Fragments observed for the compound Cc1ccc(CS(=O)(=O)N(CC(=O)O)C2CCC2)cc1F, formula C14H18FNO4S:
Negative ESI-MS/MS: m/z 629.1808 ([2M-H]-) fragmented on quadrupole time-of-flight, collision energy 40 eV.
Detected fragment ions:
314.0870 : 100 <C14H17FNO4S->
128.0715 : 37 <C6H10NO2->
187.0238 : 12 <C8H8FO2S->
167.0510 : 4
